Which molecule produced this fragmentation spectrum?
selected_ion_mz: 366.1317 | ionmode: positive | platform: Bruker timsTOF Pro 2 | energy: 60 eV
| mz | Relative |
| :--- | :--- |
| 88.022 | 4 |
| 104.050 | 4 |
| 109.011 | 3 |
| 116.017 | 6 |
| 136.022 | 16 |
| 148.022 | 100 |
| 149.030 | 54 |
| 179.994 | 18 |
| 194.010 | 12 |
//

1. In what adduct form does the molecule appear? [M+H]+
2. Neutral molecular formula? C17H23N3O2S2
3. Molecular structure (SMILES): CN(CC(=O)NC(C)(C)C)C(=O)CSCc1nc2ccccc2s1
